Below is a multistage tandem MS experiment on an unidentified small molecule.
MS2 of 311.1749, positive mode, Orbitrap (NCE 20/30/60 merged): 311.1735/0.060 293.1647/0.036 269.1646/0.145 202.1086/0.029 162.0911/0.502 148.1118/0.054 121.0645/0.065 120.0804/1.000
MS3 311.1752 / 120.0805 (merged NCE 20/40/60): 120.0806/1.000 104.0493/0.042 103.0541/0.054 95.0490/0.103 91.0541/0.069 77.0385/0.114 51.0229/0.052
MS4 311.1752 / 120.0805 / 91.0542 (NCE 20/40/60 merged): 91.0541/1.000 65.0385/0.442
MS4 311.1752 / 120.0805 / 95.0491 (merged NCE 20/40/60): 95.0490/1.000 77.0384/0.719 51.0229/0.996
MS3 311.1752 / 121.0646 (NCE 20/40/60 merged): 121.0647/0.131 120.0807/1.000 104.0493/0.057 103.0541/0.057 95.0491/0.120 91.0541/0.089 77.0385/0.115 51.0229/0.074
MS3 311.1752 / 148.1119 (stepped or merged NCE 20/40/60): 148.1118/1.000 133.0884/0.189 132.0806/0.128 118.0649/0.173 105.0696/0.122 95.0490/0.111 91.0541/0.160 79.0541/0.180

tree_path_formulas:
C19H23N2O2+, minus C11H13NO2 gives C8H10N+, minus CH3N gives C7H7+
- Ionization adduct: [M+H]+
- what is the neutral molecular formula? C19H22N2O2
- Structure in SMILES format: CC(=O)Nc1ccc(Cc2ccc(C)c(NC(C)=O)c2)cc1C
